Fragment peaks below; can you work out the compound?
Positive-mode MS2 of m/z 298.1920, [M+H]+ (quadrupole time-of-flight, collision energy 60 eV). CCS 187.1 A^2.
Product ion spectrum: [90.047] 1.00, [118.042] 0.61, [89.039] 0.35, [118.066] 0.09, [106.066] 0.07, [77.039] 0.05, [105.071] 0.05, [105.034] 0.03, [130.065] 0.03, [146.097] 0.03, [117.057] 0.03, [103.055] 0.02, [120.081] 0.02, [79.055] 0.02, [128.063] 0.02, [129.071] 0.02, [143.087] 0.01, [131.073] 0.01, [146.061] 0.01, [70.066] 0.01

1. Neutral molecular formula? C18H23N3O
2. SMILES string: CC1(C)CN(C(=O)c2ccc(Cn3ccnc3)cc2)C1(C)C
